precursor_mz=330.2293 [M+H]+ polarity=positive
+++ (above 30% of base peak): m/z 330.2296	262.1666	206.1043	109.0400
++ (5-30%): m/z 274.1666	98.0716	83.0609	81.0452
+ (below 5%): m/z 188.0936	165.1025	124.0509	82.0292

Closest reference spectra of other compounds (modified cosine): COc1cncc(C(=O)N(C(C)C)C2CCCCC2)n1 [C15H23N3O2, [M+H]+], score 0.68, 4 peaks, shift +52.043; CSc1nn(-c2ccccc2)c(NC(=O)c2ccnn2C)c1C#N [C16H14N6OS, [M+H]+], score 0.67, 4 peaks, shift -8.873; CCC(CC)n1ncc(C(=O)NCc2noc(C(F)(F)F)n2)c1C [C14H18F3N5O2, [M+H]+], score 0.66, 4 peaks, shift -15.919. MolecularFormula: C18H27N5O. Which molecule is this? 1-tert-butyl-N-(1-cyclopentyl-5-methyl-1H-pyrazol-4-yl)-5-methyl-1H-pyrazole-4-carboxamide. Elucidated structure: Cc1c(NC(=O)c2cnn(C(C)(C)C)c2C)cnn1C1CCCC1. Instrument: Bruker timsTOF Pro 2. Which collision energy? stepped 20/40/60 eV. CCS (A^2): 193.9.
